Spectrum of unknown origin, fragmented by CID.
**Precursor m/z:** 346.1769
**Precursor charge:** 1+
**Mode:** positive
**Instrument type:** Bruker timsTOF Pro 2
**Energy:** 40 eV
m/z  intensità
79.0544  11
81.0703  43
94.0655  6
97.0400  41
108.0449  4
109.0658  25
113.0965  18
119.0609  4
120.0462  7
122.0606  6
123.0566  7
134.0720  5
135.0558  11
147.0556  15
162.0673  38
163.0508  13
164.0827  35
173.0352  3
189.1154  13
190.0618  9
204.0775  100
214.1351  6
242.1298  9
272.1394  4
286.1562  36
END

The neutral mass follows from [M+H]+ as 346.1769 - 1.0073 = 345.1696 Da.
Within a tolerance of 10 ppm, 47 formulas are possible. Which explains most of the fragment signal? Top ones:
C11H23N9O2S +0.2 ppm, 61%
C18H23N3O4 +2.2 ppm, 92%
C16H25F2N3OS +2.8 ppm, 61%
C12H24N7O3P +5.2 ppm, 74%
C11H20FN9O3 +6.7 ppm, 71%
With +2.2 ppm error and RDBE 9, C18H23N3O4 fits the fragments better than the alternatives.
Reading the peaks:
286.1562 C16H20N3O2+, loss of C2H4O2
204.0775 C10H10N3O2+, loss of C8H14O2
164.0827 C8H10N3O+, loss of C10H14O3
162.0673 C8H8N3O+, loss of C10H16O3
109.0658 C7H9O+, loss of C11H15N3O3
97.0400 C4H5N2O+, loss of C14H19NO3
81.0703 C6H9+, loss of C12H15N3O4
Answer: 1-methoxy-N-{4-[(5-methyl-1,2,4-oxadiazol-3-yl)methoxy]phenyl}cyclohexane-1-carboxamide; C18H23N3O4; COC1(C(=O)Nc2ccc(OCc3noc(C)n3)cc2)CCCCC1
